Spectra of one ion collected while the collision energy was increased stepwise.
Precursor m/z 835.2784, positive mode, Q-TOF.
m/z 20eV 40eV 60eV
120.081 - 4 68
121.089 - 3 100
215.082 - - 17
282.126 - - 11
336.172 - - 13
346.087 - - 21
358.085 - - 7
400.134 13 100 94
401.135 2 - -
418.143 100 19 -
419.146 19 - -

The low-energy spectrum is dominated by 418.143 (C20H24N3O5S+), the high-energy spectrum by 121.089 (C8H11N+).
ADDUCT: [2M+H]+
FRAGMENTS: 418.143 C20H24N3O5S+; 215.082 C12H11N2O2+; 121.089 C8H11N+; 120.081 C8H10N+
FORMULA: C20H23N3O5S
SMILES: c1(S(=O)(=O)N2CC3CC4CC3C2C4O)cccc(NC(=O)c2oc(C)nc2C)c1
